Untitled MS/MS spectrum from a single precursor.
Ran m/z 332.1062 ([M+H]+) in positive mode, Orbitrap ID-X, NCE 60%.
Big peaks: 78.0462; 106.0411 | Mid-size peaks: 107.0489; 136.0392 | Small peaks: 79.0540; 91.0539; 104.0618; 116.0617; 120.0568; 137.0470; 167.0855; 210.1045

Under [M+H]+, neutral M equals 332.1062 - 1.0073 = 331.0989 Da.
Accurate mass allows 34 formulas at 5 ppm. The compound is C16H17N3O3S (-0.4 ppm, 10 rings plus double bonds).
Annotated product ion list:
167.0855 C13H11+, loss of C3H7N3O3S
136.0392 C7H6NO2+, loss of C9H12N2OS
120.0568 C8H8O+, loss of C8H10N3O2S
107.0489 C7H7O+, loss of C9H11N3O2S; hydroxybenzyl
78.0462 C6H6+, loss of C10H12N3O3S
Fragment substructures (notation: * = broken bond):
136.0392 *Cc1ccc([N+](=O)[O-])cc1
Pretty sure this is c1cc([N+](=O)[O-])ccc1COc1ccc(CCSC(=N)N)cc1 - formula checks out as C16H17N3O3S.
Why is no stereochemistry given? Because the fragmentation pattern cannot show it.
